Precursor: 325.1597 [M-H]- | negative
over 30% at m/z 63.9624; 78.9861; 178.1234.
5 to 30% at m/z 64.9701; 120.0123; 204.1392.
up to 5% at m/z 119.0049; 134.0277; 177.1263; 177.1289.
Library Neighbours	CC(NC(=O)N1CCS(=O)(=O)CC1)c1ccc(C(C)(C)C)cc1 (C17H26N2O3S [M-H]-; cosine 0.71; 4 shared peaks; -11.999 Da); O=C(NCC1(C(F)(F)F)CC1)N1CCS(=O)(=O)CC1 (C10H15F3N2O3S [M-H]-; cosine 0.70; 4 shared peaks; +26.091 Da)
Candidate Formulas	C16H26N2O3S (+1.7 ppm), C10H27N6O2PS (+4.9 ppm), C14H23FN6S (-5.9 ppm), C18H27ClO3 (+6.5 ppm); 38 CHNOPSFCl formulas within 10 ppm
Formula	C16H26N2O3S
Smiles	O=C(NCCS(=O)(=O)NC1CC1)C12CC3CC(CC(C3)C1)C2
Instrument	Bruker timsTOF Pro 2
Collision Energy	60 eV
Ccs	179.7
